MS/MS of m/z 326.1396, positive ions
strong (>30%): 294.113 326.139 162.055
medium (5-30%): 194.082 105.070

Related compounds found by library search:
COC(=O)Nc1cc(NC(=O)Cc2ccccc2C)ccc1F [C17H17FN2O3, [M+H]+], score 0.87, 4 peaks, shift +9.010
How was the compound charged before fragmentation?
[M+H]+
What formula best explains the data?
C19H19NO4
Q: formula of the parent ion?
C19H20NO4+
Main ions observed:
294.113 C18H16NO3+, 194.082 C10H12NO3+, 162.055 C9H8NO2+, 105.070 C8H9+
Which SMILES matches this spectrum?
COC(=O)c1cccc2c1OCCN2C(=O)Cc1ccccc1C
MS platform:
Bruker timsTOF Pro 2
Energy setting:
20 eV
CCS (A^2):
177.6
